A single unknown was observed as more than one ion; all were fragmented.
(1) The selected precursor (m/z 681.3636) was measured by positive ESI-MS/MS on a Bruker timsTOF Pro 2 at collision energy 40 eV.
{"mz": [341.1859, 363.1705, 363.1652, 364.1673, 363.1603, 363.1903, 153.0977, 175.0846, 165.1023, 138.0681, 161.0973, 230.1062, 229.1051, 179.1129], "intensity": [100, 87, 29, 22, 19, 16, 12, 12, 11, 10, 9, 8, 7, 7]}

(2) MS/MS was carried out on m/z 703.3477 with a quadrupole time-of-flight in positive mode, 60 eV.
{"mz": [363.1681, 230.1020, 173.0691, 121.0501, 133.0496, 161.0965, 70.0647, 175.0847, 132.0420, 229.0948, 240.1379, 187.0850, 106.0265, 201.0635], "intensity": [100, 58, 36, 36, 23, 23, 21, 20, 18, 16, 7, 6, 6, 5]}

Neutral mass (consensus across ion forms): 340.1782 from 681.3636 as [2M+H]+, 340.1792 from 703.3477 as [2M+Na]+
formula: C20H24N2O3
fragments: from the [2M+Na]+ precursor, 363.1681 C20H24N2NaO3+, 175.0847 C8H12N2NaO+, 173.0691 C8H10N2NaO+, 161.0965 C11H13O+, 70.0647 C4H8N+
smiles: Cc1cc(C2CCCN2C(=O)C(C)Oc2ccc3c(c2)CCC3)no1
